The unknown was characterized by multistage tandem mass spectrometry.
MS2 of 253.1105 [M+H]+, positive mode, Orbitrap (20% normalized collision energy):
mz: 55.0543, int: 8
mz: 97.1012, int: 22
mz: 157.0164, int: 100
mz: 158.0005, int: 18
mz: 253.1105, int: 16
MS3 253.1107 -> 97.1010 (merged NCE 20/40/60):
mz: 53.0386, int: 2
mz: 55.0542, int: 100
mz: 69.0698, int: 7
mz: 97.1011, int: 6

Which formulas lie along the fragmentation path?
C13H18ClN2O+ -(C6H5ClN2O)-> C7H13+
Formula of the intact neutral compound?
C13H17ClN2O
2D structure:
CC(NC(=O)c1ncccc1Cl)C1CCCC1
